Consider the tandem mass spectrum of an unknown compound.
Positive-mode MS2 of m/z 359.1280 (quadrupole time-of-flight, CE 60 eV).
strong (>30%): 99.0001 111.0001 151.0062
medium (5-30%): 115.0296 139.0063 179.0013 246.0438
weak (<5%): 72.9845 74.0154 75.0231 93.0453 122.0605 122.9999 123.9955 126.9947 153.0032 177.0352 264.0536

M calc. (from [M+H]+): 359.1280 - 1.0073 = 358.1207 Da
Of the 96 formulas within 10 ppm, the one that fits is C18H19ClN4O2 (+3.0 ppm, RDBE 11).
With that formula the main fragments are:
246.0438 C12H9ClN3O+, loss of C6H11NO
111.0001 C6H4Cl+, loss of C12H16N4O2
Fragment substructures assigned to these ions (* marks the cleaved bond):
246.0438 *C(=O)c1nc(C2CC2)n(-c2ccccc2Cl)n1
111.0001 *c1ccccc1Cl
Assigned: 5-[1-(2-chlorophenyl)-5-cyclopropyl-1H-1,2,4-triazole-3-carbonyl]-5-azaspiro[2.4]heptan-7-ol / C18H19ClN4O2 / n1c(C(=O)N2CC(O)C3(CC3)C2)nc(C2CC2)n1-c1ccccc1Cl
